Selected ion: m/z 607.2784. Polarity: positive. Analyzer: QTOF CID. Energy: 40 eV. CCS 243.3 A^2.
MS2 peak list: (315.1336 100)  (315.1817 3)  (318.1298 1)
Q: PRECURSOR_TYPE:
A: [2M+Na]+
Q: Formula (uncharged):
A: C16H16N6
Q: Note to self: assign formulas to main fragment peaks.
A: 315.1336 C16H16N6Na+
